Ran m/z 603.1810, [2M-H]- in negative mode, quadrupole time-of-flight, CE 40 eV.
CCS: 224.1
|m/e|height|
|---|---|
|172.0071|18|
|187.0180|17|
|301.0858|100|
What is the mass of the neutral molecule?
302.0936
Molecular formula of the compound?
C12H18N2O5S
Major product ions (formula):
301.0858 C12H17N2O5S-, 187.0180 C6H7N2O3S-, 172.0071 C6H6NO3S-
functional_groups:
carboxylic acid; methoxy; sulfonamide; pyridine
Suggested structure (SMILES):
COc1cncc(S(=O)(=O)NC(CC(C)C)C(=O)O)c1
Name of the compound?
(2S)-2-(5-methoxypyridine-3-sulfonamido)-4-methylpentanoic acid
